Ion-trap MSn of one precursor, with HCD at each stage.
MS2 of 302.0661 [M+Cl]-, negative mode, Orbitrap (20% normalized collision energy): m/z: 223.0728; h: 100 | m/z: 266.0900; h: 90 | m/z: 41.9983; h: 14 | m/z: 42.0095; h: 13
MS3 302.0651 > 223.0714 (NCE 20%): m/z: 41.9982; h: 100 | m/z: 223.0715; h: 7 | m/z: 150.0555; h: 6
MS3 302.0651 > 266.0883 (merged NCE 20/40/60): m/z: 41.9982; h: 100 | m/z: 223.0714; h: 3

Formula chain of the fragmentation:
C10H13ClN5O4- -(ClH2N3)-> C10H11N2O4-
C10H13ClN5O4- -(ClH)-> C10H12N5O4-
So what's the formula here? C10H13N5O4. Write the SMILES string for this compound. c1(C)cn(C2CC(N=[N+]=[N-])C(CO)O2)c(=O)[nH]c1=O. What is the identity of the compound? zidovudine [azt].
